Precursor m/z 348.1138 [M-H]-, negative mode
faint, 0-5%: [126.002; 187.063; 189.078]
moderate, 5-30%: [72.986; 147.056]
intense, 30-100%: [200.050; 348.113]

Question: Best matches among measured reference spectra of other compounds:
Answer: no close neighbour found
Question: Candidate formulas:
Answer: C15H19N5O3S (+0.6 ppm), C11H22ClF2N3O5 (-1.5 ppm), C10H23NO12 (-2.7 ppm), C10H25FN3O5PS (-7.4 ppm); 76 CHNOPSFCl formulas within 10 ppm
Question: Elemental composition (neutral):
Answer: C15H19N5O3S
Question: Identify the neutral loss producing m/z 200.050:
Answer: C8H8N2O
Question: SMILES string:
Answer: COC(=O)CCCc1nnc(NC(=O)NCc2ncccc2C)s1
Question: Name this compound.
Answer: methyl 4-[5-({[(3-methylpyridin-2-yl)methyl]carbamoyl}amino)-1,3,4-thiadiazol-2-yl]butanoate
Question: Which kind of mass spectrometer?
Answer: Bruker timsTOF Pro 2
Question: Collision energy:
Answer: stepped 20/40/60 eV
Question: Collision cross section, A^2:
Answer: 202.6
